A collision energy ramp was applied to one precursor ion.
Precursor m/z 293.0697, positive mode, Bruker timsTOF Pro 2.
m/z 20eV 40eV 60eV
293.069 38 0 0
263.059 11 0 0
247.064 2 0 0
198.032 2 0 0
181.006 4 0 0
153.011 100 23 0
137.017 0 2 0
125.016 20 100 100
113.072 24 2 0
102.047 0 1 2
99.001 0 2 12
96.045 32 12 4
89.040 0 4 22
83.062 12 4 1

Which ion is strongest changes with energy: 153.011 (C8H6ClO+) at the low end, 125.016 (C7H6Cl+) at the high end.
Q: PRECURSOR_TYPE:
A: [M+H]+
Q: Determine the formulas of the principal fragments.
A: 263.059 C13H12ClN2O2+, 153.011 C8H6ClO+, 125.016 C7H6Cl+, 113.072 C5H9N2O+, 99.001 C5H4Cl+, 89.040 C7H5+, 83.062 C4H7N2+
Q: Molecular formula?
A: C14H13ClN2O3
Q: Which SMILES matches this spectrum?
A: Clc1ccc2c(c1)CC(c1nc(C3CCOC3)no1)O2
